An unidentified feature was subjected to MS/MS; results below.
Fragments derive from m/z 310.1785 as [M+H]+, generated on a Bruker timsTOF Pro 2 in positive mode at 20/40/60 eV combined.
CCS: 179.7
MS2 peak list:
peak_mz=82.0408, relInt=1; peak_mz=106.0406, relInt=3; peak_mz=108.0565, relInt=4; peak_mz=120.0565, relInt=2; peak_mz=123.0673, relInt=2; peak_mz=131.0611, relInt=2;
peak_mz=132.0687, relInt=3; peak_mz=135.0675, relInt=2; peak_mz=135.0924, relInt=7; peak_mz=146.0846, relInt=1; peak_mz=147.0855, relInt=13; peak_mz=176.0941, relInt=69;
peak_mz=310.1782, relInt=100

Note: [M+H]+ assumed; M = 310.1785 - 1.0073 = 309.1712 Da.
Candidate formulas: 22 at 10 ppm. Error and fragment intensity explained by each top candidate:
C15H24ClN5 -2.6 ppm, 88%
C16H19N7 +3.3 ppm, 88%
C13H23N7S -7.6 ppm, 88%
Parsimony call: C16H19N7 (+3.3 ppm, RDBE 11) beats C15H24ClN5, which covers the fragments equally but needs more heteroatom kinds.
Main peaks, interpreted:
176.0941 C8H10N5+, loss of C8H10N2
135.0924 C8H11N2+, loss of C8H9N5
132.0687 C8H8N2+, loss of C8H12N5
This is 2-(1-{2,5-dimethyl-[1,2,4]triazolo[1,5-a]pyrimidin-7-yl}azetidin-3-yl)-4,6-dimethylpyrimidine (C16H19N7): Cc1cc(C)nc(C2CN(c3cc(C)nc4nc(C)nn34)C2)n1
